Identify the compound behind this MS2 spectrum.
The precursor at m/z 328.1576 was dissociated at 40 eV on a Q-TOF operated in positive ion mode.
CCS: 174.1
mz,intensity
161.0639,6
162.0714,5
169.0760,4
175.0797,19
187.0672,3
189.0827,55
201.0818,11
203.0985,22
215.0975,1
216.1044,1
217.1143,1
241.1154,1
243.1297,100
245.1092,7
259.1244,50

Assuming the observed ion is [M+H]+, M is 328.1576 - 1.0073 = 327.1503 Da.
With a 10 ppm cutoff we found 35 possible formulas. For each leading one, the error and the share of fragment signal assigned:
C14H19F2N5O2 -1.1 ppm, 90%
C11H26ClN5O2S +2.3 ppm, 83%
C17H18FN5O +2.4 ppm, 95%
C9H25N7O2S2 -2.4 ppm, 83%
C10H26N5O3PS +2.8 ppm, 83%
C17H18FN5O explains the most fragment signal, so it is taken as the formula (+2.4 ppm, 11 rings plus double bonds).
Fragment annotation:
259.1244 C15H16FN2O+, loss of C2H3N3
245.1092 C14H14FN2O+, loss of C3H5N3
243.1297 C15H16FN2+, loss of C2H3N3O
203.0985 C12H12FN2+, loss of C5H7N3O
201.0818 C12H10FN2+, loss of C5H9N3O
189.0827 C11H10FN2+, loss of C6H9N3O
161.0639 C10H8FN+, loss of C7H11N4O
Assign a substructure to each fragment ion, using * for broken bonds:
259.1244 *CC1(O)CCN(c2cc(C)nc3c(F)cccc23)C1
245.1092 *C1(O)CCN(c2cc(C)nc3c(F)cccc23)C1
243.1297 *CC1(*)CCN(c2cc(C)nc3c(F)cccc23)C1
161.0639 *c1cc(C)nc2c(F)cccc12
The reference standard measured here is 1-(8-fluoro-2-methylquinolin-4-yl)-3-[(1H-1,2,3-triazol-1-yl)methyl]pyrrolidin-3-ol, C17H18FN5O, Cc1cc(N2CCC(O)(Cn3ccnn3)C2)c2cccc(F)c2n1.
